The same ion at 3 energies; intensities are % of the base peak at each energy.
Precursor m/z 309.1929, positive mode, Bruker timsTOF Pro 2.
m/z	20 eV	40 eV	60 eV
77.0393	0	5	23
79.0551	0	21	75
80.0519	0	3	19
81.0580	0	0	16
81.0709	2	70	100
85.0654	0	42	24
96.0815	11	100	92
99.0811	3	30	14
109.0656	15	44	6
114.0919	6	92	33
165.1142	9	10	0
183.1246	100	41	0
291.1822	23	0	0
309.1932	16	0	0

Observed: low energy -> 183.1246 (C8H15N4O+) base peak; high energy -> 81.0709 (C6H9+) base peak.
Question: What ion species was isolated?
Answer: [M+H]+
Question: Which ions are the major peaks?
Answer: 291.1822 C15H23N4O2+; 183.1246 C8H15N4O+; 165.1142 C8H13N4+; 114.0919 C6H12NO+; 109.0656 C7H9O+; 99.0811 C6H11O+; 96.0815 C6H10N+; 85.0654 C5H9O+
Question: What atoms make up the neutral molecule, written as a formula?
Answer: C15H24N4O3
Question: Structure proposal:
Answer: O=C(N1CCCC(O)(Cn2ccnn2)C1)C1(O)CCCCC1
